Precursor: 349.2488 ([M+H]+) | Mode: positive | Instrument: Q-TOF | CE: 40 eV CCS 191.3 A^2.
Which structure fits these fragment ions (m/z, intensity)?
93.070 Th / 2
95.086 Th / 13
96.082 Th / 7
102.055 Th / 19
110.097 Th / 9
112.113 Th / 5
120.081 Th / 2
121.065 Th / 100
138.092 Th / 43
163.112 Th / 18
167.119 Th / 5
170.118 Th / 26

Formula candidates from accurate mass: C20H32N2O3 (+0.7 ppm), C17H36N2O3S (-9.0 ppm), C15H30F2N6O (-9.7 ppm); 17 CHNOPSFCl formulas within 10 ppm
Formula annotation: C20H32N2O3
What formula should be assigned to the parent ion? C20H33N2O3+
Which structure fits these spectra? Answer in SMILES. CCCOc1ccc(CNC(=O)N2CCCC(C)(OC)CC2)c(C)c1
Proper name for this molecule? 4-methoxy-4-methyl-N-[(2-methyl-4-propoxyphenyl)methyl]azepane-1-carboxamide
